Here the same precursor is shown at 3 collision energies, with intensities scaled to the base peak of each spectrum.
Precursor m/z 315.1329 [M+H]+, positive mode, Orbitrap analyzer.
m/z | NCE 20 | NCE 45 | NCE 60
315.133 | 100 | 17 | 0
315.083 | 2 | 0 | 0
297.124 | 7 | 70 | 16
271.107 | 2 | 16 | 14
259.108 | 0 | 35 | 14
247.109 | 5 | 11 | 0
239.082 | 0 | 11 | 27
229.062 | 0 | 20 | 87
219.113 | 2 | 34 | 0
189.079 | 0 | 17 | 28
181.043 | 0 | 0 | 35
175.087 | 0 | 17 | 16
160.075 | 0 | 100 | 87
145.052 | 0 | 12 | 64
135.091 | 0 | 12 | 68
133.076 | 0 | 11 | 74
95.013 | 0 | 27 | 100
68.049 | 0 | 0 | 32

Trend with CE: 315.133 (C17H19N2O4+) dominant early, 95.013 (C5H3O2+) dominant late.
- Peak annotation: 297.124 C17H17N2O3+, 271.107 C15H15N2O3+, 259.108 C14H15N2O3+, 247.109 C13H15N2O3+, 239.082 C14H11N2O2+, 229.062 C12H9N2O3+, 219.113 C12H15N2O2+, 189.079 C11H11NO2+
- Anyone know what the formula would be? C17H18N2O4
- What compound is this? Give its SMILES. COc1ccc(NC(=O)c2ccco2)cc1N1CCCCC1=O
